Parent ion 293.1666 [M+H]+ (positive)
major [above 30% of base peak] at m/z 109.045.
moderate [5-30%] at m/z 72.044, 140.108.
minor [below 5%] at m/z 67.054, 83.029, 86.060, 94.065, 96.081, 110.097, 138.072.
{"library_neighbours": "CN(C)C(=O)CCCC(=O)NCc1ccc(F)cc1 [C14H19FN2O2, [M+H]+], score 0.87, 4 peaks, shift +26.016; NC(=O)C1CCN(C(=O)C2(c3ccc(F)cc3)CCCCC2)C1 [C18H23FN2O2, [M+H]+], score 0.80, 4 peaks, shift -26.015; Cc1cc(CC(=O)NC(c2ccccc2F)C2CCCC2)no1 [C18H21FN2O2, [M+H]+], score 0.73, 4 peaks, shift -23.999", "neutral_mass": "292.1587", "formula": "C16H21FN2O2", "smiles": "Fc1ccccc1CNC(=O)CN1CCOC(C2CC2)C1", "instrument": "Bruker timsTOF Pro 2", "collision_energy": "40 eV", "ccs": "172.9"}
